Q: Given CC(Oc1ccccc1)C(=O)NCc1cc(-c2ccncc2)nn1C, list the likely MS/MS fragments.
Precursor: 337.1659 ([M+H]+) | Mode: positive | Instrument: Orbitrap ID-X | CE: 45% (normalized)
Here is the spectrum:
high [30-100%]	187.098 [C10H11N4+]
mid [5-30%]	186.102; 244.132
low [0-5%]	173.095 [C10H11N3+]; 215.129 [C12H15N4+]; 243.124 [C13H15N4O+]; 337.166 [C19H21N4O2+]
